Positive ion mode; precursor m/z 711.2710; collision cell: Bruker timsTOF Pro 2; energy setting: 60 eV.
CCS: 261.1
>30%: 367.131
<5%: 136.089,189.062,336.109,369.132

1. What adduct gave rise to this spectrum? [2M+Na]+
2. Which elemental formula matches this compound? C15H24N2O5S
3. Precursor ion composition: C30H48N4NaO10S2+
